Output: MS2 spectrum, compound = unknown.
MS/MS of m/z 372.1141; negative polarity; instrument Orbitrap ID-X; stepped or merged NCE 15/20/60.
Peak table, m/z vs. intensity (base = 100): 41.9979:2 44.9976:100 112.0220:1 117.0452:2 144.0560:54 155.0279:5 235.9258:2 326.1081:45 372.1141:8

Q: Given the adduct [M+HCOO]-, what is the neutral mass? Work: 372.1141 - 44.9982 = 327.1159 Da.
Mass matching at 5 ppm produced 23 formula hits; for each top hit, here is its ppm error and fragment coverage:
C16H17N5OS +1.6 ppm, 99%
C13H18FN5O2S -1.9 ppm, 99%
C15H19ClFN3O2 +2.8 ppm, 99%
C13H15F2N5O3 +4.9 ppm, 99%
C16H17N5OS or C13H15F2N5O3? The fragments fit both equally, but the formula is C16H17N5OS (+1.6 ppm, RDBE 11).
Product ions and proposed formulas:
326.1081 C16H16N5OS-, loss of formic acid from the adduct (CH2O2)
155.0279 C6H7N2OS-, loss of C11H11N3O2
Bond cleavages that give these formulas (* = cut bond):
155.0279 *NC(=O)NCc1cccs1
The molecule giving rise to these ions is C(CNC(=O)NCc1cccs1)n1cc(-c2ccncc2)cn1 (C16H17N5OS).
